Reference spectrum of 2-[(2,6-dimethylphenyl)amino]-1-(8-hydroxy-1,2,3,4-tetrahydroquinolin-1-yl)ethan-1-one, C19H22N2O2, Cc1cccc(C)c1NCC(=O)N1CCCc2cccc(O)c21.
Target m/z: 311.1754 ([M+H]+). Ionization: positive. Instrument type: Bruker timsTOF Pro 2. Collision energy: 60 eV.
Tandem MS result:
77.039 <30.4> [C6H5+] 79.055 <31.7> [C6H7+] 91.054 <4.7> [C7H7+] 94.065 <11.8> [C6H8N+] 103.055 <23.7> [C8H7+] 105.070 <100.0> [C8H9+] 107.084 <2.6> [C8H11+] 119.073 <3.8> [C8H9N+] 120.081 <2.2> [C8H10N+] 121.089 <3.2> [C8H11N+] 122.060 <35.8> [C7H8NO+] 132.045 <2.3> [C8H6NO+] 132.081 <2.8> [C9H10N+] 134.097 <76.9> [C9H12N+] 150.092 <7.8> [C9H12NO+]
Collision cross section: 175.2
